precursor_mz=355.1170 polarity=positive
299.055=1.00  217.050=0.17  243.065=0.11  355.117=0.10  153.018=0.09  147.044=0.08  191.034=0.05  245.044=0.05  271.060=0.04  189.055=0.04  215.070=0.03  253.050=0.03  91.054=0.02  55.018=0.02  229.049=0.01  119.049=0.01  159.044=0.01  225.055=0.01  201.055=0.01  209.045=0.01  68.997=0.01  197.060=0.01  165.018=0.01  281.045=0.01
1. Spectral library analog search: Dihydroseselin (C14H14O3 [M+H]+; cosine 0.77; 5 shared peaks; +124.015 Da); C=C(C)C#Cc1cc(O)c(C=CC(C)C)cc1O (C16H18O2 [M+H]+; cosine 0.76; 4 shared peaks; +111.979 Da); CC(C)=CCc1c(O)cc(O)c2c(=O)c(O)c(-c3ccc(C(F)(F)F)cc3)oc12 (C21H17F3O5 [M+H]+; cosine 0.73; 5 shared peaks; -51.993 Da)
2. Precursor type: [M+H]+
3. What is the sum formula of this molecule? C20H18O6
4. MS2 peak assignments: 299.055 C16H11O6+, 271.060 C15H11O5+, 243.065 C14H11O4+, 153.018 C7H5O4+
5. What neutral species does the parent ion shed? C4H8 (butene) to 299.055
6. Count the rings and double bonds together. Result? 12
7. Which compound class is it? Isoflavonoids
8. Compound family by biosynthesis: Shikimates and Phenylpropanoids / Isoflavonoids
9. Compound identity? Licoisoflavone A
10. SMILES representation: CC(C)=CCc1c(O)ccc(-c2coc3cc(O)cc(O)c3c2=O)c1O
11. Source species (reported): Lupinus albus, Sophora moorcroftiana, Lupinus angustifolius, Glycyrrhiza uralensis and others
12. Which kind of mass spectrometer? Orbitrap ID-X
13. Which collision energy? NCE 20/30/60 merged
